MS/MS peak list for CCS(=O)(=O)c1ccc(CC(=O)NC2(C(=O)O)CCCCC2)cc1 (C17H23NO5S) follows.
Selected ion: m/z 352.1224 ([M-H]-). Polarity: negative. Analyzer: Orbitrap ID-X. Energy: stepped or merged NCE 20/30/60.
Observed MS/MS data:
132.021 | 11%
142.087 | 100%
209.028 | 29%
352.123 | 13%
